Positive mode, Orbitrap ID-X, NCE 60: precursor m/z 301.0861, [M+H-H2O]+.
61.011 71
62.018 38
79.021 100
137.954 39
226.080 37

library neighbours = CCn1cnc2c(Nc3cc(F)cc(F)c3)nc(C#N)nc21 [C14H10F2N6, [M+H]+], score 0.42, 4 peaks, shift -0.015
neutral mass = 318.0892
candidate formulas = C20H14O4 (+0.6 ppm), C13H11F5N4 (-3.1 ppm), C11H20ClFO7 (+3.9 ppm); 36 CHNOPSFCl formulas within 5 ppm
formula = C20H14O4
precursor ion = C20H13O3+
groups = carboxylic acid, ketone, phenol, benzene ring
smiles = O=C(O)c1ccccc1C(=O)c1ccc(O)c(-c2ccccc2)c1
name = Fendizoic acid
